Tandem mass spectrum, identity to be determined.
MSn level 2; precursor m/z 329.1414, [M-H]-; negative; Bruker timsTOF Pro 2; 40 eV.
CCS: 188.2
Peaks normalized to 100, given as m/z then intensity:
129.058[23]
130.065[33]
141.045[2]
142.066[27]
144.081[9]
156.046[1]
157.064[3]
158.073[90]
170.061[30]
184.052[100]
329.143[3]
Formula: C20H18N4O
Smiles: Cc1cc2ccccc2n1CC(=O)Nc1ccc(-c2cc[nH]n2)cc1
Name: 2-(2-methyl-1H-indol-1-yl)-N-[4-(1H-pyrazol-3-yl)phenyl]acetamide
